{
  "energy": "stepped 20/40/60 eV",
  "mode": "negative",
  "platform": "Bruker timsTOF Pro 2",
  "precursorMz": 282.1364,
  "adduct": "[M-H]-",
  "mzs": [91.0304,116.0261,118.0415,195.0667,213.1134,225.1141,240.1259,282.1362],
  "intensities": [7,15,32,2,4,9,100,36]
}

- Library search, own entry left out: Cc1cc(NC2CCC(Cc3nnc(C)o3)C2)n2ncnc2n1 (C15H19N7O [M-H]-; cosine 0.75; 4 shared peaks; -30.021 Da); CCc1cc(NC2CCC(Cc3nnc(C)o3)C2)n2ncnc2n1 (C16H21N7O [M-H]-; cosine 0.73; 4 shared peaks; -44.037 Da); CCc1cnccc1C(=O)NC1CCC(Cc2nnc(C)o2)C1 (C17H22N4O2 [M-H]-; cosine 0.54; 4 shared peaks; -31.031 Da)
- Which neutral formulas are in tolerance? C15H17N5O (+1.3 ppm), C11H25NO5S (-5.9 ppm), C10H23FN3O3P (-8.6 ppm); 17 CHNOPSFCl formulas within 10 ppm
- What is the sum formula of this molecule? C15H17N5O
- Which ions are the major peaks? 240.1259 C13H14N5-, 118.0415 C6H4N3-, 116.0261 C6H2N3-
- Structure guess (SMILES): c1cc(C#N)cnc1NC1CCC(Cc2nnc(C)o2)C1
